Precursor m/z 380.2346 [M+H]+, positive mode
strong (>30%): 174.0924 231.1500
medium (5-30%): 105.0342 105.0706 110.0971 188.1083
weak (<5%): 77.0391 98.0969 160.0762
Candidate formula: C23H29N3O2
2D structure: CC(NC(=O)C(C)N1CCC(NC(=O)c2ccccc2)CC1)c1ccccc1
Name: N-(1-{1-[(1-phenylethyl)carbamoyl]ethyl}piperidin-4-yl)benzamide
MS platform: Bruker timsTOF Pro 2
Energy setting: 40 eV
Collision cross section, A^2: 200.9
